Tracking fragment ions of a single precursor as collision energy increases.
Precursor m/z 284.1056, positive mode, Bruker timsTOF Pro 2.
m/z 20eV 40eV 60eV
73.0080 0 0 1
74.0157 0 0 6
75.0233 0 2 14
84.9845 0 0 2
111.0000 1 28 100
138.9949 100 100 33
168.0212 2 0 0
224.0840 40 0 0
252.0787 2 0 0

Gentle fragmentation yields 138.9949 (C7H4ClO+) as the main ion, while stronger fragmentation makes 111.0000 (C6H4Cl+) the main ion.
adduct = [M+H]+
formula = C14H18ClNO3
smiles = COC(=O)C(CC(C)C)NC(=O)c1ccccc1Cl
